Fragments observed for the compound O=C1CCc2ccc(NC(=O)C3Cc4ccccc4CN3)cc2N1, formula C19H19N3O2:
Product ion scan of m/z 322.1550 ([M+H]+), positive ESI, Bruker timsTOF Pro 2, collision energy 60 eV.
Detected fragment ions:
77.0392/0.04 91.0557/0.03 103.0555/0.06 105.0707/0.11 115.0551/0.15 117.0580/0.27 130.0659/1.00 132.0817/0.41
